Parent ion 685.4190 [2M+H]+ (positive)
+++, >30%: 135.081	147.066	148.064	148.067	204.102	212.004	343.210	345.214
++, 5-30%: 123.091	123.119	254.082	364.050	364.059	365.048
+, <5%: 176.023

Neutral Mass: 342.2056
Formula: C19H26N4O2
Fragments: 204.102 C12H14NO2+, 147.066 C7H7N4+, 135.081 C9H11O+, 123.091 C7H11N2+
Smiles: COc1ccc2c(c1)CCCN(C(=O)NC(C)c1cnn(C)c1C)C2
Instrument: Bruker timsTOF Pro 2
Collision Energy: 60 eV
Ccs: 244.1
